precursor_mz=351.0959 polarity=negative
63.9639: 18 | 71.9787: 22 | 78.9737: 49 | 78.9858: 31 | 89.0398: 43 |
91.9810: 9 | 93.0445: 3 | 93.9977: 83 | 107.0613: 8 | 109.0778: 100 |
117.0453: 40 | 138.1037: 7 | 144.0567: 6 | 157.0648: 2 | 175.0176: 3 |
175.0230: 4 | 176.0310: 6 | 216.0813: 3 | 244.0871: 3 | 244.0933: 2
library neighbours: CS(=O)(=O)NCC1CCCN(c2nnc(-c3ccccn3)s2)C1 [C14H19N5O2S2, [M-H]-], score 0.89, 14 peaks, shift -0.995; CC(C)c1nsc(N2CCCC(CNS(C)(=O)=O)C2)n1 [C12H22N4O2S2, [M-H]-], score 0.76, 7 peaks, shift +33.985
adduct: [M-H]-
formula: C15H20N4O2S2
fragments: 109.0778 C6H9N2-; 93.9977 CH4NO2S-; 91.9810 CH2NO2S-; 78.9858 CH3O2S-; 78.9737 HNO2S-; 63.9639 O2S-
smiles: CS(=O)(=O)NCC1CCCN(c2nnc(-c3ccccc3)s2)C1
instrument: Bruker timsTOF Pro 2
collision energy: 60 eV
ccs: 190.9
